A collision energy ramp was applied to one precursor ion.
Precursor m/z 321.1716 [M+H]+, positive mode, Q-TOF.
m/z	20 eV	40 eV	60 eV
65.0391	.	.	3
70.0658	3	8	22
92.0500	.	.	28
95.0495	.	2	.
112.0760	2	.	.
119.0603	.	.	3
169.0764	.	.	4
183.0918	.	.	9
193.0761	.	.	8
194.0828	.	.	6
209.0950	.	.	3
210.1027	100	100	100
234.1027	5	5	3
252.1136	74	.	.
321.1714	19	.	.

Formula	C19H20N4O
Smiles	c1cccc2nc(-c3ccccc3NC(=O)CC3CCCN3)[nH]c12
